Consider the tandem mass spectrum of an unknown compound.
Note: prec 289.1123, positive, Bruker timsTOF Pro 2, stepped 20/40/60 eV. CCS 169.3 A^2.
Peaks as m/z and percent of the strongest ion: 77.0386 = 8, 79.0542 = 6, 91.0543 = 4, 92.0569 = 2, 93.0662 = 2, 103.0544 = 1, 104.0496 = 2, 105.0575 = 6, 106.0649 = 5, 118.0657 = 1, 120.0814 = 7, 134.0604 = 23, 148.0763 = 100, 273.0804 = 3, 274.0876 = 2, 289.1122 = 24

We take [M+H]+, so the intact neutral weighs 289.1123 - 1.0073 = 288.1050 Da.
37 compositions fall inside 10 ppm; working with C14H16N4OS (+1.9 ppm; RDBE 9).
The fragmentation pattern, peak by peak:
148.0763 C9H10NO+, loss of C5H7N3S
134.0604 C8H8NO+, loss of C6H9N3S
120.0814 C8H10N+, loss of C6H7N3OS
106.0649 C7H8N+, loss of C7H9N3OS
105.0575 C7H7N+, loss of C7H10N3OS
91.0543 C7H7+, loss of C7H10N4OS
79.0542 C6H7+, loss of C8H10N4OS
77.0386 C6H5+, loss of C8H12N4OS; phenyl
Bond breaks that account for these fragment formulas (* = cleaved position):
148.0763 *C(=O)c1ccc(N(C)C)cc1
120.0814 *c1ccc(N(C)C)cc1
79.0542 *c1ccc(*)cc1
77.0386 *c1ccc(*)cc1
Match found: C14H16N4OS / CN(C)c1ccc(C(=O)Nc2nnc(C3CC3)s2)cc1
